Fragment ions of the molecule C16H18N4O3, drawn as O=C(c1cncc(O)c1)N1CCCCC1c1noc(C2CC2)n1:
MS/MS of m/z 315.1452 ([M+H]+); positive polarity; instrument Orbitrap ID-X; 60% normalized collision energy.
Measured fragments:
5-30%: 112.040, 84.081 [C5H10N+]
above 30% of base peak: 122.024 [C6H4NO2+], 94.029 [C5H4NO+]
